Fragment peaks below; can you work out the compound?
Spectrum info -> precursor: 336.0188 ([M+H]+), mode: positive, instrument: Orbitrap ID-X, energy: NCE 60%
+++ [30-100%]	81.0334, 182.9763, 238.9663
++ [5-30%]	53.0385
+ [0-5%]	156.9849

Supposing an [M+H]+ ion, M works out to 336.0188 - 1.0073 = 335.0115 Da.
Got 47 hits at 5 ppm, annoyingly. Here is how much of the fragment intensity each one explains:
C16H11Cl2NO3 -0.2 ppm, 99%
C15H11ClNO4P +0.3 ppm, 100%
C10H8F2N3O6P -1.1 ppm, 100%
Parsimony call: C16H11Cl2NO3 (-0.2 ppm, RDBE 11) beats C15H11ClNO4P, which covers the fragments equally but needs more heteroatom kinds.
Major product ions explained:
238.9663 C11H5Cl2O2+, loss of C5H7NO
182.9763 C9H5Cl2+, loss of C7H7NO3
81.0334 C5H5O+, loss of C11H7Cl2NO2
53.0385 C4H5+, loss of C12H7Cl2NO3
Product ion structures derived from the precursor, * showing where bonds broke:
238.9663 *C(=O)c1ccc(-c2ccc(Cl)c(Cl)c2)o1
81.0334 *Cc1ccco1
Pretty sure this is O=C(NCc1ccco1)c1ccc(-c2ccc(Cl)c(Cl)c2)o1 - formula checks out as C16H11Cl2NO3.
